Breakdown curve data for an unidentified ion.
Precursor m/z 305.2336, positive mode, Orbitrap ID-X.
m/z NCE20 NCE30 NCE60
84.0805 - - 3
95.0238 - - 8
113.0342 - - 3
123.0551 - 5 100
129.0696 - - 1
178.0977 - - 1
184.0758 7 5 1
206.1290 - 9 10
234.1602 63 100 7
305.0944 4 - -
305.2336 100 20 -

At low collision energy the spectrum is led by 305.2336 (C17H29N4O+); at high energy, 123.0551 (C6H7N2O+) takes over.
{"adduct": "[M+H]+", "formula": "C17H28N4O", "name": "1-(1-ETHYL-1H-PYRAZOLE-5-CARBONYL)-2-[2-(PYRROLIDIN-1-YL)ETHYL]PIPERIDINE", "smiles": "CCn1nccc1C(=O)N1CCCCC1CCN1CCCC1"}
